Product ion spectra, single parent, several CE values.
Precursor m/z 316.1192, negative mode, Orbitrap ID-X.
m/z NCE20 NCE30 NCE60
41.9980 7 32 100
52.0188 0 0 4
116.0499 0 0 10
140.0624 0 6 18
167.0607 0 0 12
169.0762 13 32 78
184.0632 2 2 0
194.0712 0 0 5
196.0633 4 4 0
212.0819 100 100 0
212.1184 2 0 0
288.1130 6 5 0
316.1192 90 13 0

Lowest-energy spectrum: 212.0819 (C12H10N3O-) on top. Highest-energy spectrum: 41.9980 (CNO-) on top.
The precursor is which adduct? [M-H]-. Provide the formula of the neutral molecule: C18H15N5O. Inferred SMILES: O=C(NN=Cc1cccnc1)c1[nH]nc2c1CCc1ccccc1-2.
